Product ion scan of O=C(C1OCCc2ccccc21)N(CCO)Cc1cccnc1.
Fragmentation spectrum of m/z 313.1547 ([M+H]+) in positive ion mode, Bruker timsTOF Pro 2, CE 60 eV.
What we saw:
[77.040, 12] "C6H5+",[79.055, 13] "C6H7+",[91.055, 10] "C7H7+",[92.050, 24] "C6H6N+",[93.058, 100] "C6H7N+",[103.055, 21] "C8H7+",[105.071, 38] "C8H9+",[107.061, 2] "C6H7N2+",[115.055, 15] "C9H7+",[119.061, 3] "C7H7N2+",[121.077, 17] "C7H9N2+",[131.050, 3] "C9H7O+",[133.065, 30] "C9H9O+",[135.056, 2] "C7H7N2O+",[180.081, 2] "C13H10N+"
